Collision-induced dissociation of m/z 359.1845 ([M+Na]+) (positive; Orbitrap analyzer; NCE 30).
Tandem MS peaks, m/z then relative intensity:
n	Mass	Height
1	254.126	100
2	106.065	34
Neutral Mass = 336.1950
Formula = C20H24N4O
Groups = amide, benzene ring, pyridine, imidazole
Smiles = CCC(CC)C(=O)Nc1nc2ccccc2n1CCc1ccccn1
Name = 2-ethyl-N-{1-[2-(pyridin-2-yl)ethyl]-1H-1,3-benzodiazol-2-yl}butanamide
